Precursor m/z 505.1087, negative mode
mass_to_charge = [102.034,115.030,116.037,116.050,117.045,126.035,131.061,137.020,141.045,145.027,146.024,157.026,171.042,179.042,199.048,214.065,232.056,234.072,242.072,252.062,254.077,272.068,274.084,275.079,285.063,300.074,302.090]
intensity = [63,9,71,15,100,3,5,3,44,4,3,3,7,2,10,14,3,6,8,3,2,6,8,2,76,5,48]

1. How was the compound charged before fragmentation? [M-H]-
2. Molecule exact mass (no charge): 506.1177
3. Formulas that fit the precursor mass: C22H19ClN10OS (+1.4 ppm), C20H20F5N4O4P (+3.4 ppm), C24H16F6N4O2 (-3.5 ppm), C19H23FN2O13 (-4.8 ppm); 270 CHNOPSFCl formulas within 5 ppm
4. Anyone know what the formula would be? C24H16F6N4O2
5. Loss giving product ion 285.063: C8H7F3N2O2
6. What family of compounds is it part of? Stilbenes
7. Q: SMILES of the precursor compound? N#Cc1ccc(CC(=NNC(=O)Nc2ccc(OC(F)(F)F)cc2)c2cccc(C(F)(F)F)c2)cc1
8. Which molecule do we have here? Metaflumizone
9. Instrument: Orbitrap ID-X
10. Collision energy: NCE 60
